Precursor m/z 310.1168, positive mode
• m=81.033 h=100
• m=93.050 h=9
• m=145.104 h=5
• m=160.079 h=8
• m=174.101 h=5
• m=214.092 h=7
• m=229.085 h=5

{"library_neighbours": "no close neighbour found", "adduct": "[M+Na]+", "formula": "C15H17N3O3", "fragments": "81.033 C5H5O+", "groups": "amide, imide, aniline nitrogen, urea, benzene ring, furan", "smiles": "CNC(=O)NC(=O)CN(Cc1ccco1)c1ccccc1", "instrument": "Bruker timsTOF Pro 2", "collision_energy": "40 eV", "ccs": "175.9"}
